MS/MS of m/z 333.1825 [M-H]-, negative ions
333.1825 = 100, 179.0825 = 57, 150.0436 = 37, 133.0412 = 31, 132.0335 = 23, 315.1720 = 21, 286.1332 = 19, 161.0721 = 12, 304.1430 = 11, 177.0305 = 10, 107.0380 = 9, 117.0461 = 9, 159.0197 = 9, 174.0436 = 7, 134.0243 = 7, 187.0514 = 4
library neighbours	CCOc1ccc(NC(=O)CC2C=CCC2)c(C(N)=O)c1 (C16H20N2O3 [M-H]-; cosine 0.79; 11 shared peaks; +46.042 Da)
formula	C18H26N2O4
precursor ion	C18H25N2O4-
fragments	179.0825 C9H11N2O2-; 150.0436 C7H6N2O2-; 133.0412 C7H5N2O-
groups	amide; benzene ring
smiles	CCOc1ccc(NC(=O)CCCC2CCOCC2)c(C(N)=O)c1
name	5-ethoxy-2-[4-(oxan-4-yl)butanamido]benzamide
instrument	Bruker timsTOF Pro 2
collision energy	20/40/60 eV combined
ccs	187.3
